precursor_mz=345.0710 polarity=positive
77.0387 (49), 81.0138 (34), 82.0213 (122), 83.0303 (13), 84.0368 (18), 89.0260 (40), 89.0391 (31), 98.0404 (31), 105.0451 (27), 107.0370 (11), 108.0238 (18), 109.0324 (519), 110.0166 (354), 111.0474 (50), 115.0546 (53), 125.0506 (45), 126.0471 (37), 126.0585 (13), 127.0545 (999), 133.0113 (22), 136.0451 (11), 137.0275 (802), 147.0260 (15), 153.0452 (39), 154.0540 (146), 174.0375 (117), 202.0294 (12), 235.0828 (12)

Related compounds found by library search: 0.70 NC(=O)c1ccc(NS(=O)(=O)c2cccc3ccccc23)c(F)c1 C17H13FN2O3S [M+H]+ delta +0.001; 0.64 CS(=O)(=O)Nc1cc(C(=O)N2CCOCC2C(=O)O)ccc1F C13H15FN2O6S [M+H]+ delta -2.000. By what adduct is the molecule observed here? [M+H]+. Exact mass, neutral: 344.0631. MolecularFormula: C17H13FN2O3S. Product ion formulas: 127.0545 C10H7+; 125.0506 C6H6FN2+; 77.0387 C6H5+. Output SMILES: NC(=O)c1ccc(NS(=O)(=O)c2cccc3ccccc23)cc1F. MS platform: Bruker timsTOF Pro 2. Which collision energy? 60 eV. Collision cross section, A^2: 180.6.
